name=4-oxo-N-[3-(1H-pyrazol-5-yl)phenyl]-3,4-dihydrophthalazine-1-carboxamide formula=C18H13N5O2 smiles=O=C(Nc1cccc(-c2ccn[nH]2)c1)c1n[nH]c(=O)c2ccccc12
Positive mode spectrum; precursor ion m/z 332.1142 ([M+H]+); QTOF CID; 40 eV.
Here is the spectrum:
strong (>30%): 145.040 [C8H5N2O+]
medium (5-30%): 90.034 [C6H4N+] 117.045 [C7H5N2+] 160.087 [C9H10N3+] 173.035 [C9H5N2O2+]
weak (<5%): 116.050 133.077 143.061 [C9H7N2+] 186.066 [C10H8N3O+] 314.104 [C18H12N5O+]
